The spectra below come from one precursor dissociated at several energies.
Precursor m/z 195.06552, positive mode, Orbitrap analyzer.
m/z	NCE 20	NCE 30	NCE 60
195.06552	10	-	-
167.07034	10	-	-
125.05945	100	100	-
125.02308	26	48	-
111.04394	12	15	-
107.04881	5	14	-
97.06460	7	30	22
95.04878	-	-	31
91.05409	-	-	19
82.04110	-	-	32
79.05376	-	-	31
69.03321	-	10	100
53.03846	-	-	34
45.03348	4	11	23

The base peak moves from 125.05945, C7H9O2+, at the lowest energy to 69.03321, C4H5O+, at the highest.
Which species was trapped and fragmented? [M+H-H2O]+
Chemical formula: C10H12O5
To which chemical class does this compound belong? Organoheterocyclic compounds > Pyrans > Pyranones and derivatives
Enter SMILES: COc1cc(C(C)CC(=O)O)oc(=O)c1
